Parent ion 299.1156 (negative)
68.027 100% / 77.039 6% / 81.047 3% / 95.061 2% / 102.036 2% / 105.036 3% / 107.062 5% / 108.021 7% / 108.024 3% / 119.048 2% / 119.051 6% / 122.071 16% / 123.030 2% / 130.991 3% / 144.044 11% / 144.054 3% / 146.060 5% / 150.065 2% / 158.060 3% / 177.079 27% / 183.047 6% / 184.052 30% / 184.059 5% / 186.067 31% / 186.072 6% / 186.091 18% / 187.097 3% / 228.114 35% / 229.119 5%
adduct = [M-H]-
candidate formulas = C15H16N4O3 (+2.1 ppm), C11H21FO8 (+2.8 ppm), C12H26ClO4P (-9.5 ppm); 36 CHNOPSFCl formulas within 10 ppm
formula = C15H16N4O3
smiles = O=C(O)c1cccc(C(=O)N2CCCC2Cn2cncn2)c1
name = 3-{2-[(1H-1,2,4-triazol-1-yl)methyl]pyrrolidine-1-carbonyl}benzoic acid
instrument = Bruker timsTOF Pro 2
collision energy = 40 eV
ccs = 170.9
